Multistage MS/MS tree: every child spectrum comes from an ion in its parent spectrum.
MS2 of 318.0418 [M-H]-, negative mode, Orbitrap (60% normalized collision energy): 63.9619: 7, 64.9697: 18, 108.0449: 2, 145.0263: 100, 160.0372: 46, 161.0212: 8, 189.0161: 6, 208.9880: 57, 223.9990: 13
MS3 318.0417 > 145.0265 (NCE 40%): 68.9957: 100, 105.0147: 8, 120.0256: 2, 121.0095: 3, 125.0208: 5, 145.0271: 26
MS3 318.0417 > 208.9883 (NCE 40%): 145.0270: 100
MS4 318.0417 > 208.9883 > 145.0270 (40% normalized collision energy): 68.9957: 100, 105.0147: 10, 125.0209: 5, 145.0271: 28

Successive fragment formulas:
C13H11F3NO3S- -(C6H7NO3S)-> C7H4F3-
{"formula": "C13H12F3NO3S", "smiles": "O=S(=O)(NCCc1ccoc1)c1cccc(C(F)(F)F)c1"}
